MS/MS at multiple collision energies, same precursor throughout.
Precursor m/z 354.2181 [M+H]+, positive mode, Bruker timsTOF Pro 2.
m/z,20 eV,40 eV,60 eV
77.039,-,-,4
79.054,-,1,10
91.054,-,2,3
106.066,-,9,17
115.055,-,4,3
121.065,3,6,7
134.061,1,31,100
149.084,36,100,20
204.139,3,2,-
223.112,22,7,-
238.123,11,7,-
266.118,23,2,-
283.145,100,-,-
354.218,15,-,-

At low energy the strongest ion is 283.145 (C17H19N2O2+), but at high energy 134.061 (C8H8NO+) outgrows it.
Question: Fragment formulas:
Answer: 283.145 C17H19N2O2+, 266.118 C17H16NO2+, 238.123 C16H16NO+, 223.112 C16H15O+, 149.084 C9H11NO+, 134.061 C8H8NO+, 106.066 C7H8N+
Question: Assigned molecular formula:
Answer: C21H27N3O2
Question: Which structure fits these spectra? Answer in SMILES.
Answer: COc1ccc(C(CNC(C(N)=O)c2ccccc2)N2CCCC2)cc1
